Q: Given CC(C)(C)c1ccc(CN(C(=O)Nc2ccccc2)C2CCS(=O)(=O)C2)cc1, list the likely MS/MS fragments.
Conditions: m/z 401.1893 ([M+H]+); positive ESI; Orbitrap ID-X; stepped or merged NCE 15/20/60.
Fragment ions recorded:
mz,intensity,formula
401.190,5,C22H29N2O3S+
282.152,4,C15H24NO2S+
147.116,100,C11H15+
136.042,6,C4H10NO2S+
132.093,18,C10H12+
119.085,17,C9H11+
117.070,4,C9H9+
105.070,14,
91.054,3,C7H7+
